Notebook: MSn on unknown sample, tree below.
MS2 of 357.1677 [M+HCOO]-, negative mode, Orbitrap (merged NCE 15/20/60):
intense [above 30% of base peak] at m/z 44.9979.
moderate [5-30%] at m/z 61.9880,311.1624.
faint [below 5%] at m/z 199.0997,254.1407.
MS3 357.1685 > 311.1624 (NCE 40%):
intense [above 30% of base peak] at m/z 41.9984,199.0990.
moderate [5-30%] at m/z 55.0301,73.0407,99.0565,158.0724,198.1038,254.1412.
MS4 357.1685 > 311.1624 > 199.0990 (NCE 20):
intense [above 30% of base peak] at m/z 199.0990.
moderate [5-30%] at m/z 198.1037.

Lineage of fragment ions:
C17H21N6O3- -(CH2O2)-> C16H19N6O- -(C5H8N2O)-> C11H11N4-
What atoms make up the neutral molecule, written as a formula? C16H20N6O
SMILES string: c1cnccc1-c1nc(C)c(C)c(N2CC(NC(=O)NC)C2)n1
